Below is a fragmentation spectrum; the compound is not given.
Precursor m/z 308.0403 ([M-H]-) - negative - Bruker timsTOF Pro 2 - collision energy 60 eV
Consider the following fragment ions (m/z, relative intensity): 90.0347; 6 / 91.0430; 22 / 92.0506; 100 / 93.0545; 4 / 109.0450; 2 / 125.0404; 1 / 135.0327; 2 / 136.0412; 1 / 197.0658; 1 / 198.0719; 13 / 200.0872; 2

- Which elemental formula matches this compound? C14H12FNO4S
- Please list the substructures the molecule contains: carboxylic acid; aniline nitrogen; sulfonamide; benzene ring; aryl fluoride
- Top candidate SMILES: Cc1ccc(S(=O)(=O)Nc2ccc(C(=O)O)cc2)cc1F
